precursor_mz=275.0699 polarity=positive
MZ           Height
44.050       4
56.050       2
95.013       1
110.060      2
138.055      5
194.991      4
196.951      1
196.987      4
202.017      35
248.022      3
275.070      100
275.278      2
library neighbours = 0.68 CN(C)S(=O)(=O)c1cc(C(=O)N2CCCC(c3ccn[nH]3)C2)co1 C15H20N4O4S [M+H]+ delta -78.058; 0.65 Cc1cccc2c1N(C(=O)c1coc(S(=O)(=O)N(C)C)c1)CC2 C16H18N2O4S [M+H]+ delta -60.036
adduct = [M+H]+
formula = C10H14N2O5S
groups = amide; alcohol; sulfonamide; furan
smiles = O=C(c1ccc(S(=O)(=O)N(C)C)o1)N1CC(O)C1
instrument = Orbitrap ID-X
collision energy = 20% (normalized)
